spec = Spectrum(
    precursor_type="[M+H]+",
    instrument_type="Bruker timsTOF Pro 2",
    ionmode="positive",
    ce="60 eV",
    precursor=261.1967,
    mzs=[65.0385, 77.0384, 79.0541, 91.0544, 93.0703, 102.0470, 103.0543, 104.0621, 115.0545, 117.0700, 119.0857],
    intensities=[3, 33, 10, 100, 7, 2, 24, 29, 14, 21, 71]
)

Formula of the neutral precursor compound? C16H24N2O
Structure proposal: Cc1cccc(C)c1CNC1CCCC(C(N)=O)C1
